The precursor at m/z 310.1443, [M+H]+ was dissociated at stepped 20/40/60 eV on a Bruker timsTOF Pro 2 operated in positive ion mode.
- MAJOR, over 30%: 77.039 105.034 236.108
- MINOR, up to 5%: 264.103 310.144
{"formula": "C19H19NO3", "fragments": "236.108 C16H14NO+, 105.034 C7H5O+, 77.039 C6H5+", "rdbe": "11", "smiles": "CCOC(=O)C1(NC(=O)c2ccccc2)Cc2ccccc2C1", "name": "ethyl 2-benzamido-2,3-dihydro-1H-indene-2-carboxylate"}
